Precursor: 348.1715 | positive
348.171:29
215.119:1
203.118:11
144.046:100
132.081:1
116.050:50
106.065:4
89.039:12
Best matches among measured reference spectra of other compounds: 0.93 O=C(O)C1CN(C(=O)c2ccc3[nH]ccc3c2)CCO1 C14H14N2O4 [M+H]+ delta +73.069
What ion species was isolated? [M+H]+
Anyone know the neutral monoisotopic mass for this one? 347.1634
Formula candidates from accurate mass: C14H21N9S (+0.5 ppm), C21H21N3O2 (+2.4 ppm), C17H27ClFNO3 (-6.1 ppm), C16H19F2N7 (-8.0 ppm); 52 CHNOPSFCl formulas within 10 ppm
Formula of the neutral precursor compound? C21H21N3O2
Label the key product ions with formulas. 203.118 C12H15N2O+; 144.046 C9H6NO+; 116.050 C8H6N+; 106.065 C7H8N+; 89.039 C7H5+
Assigned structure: CCN(C(=O)c1cccc(CC#N)c1)C1CCN(c2ccccc2)C1=O
Annotated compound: 3-(cyanomethyl)-N-ethyl-N-(2-oxo-1-phenylpyrrolidin-3-yl)benzamide
MS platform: Bruker timsTOF Pro 2
Collision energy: stepped 20/40/60 eV
CCS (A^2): 188.4
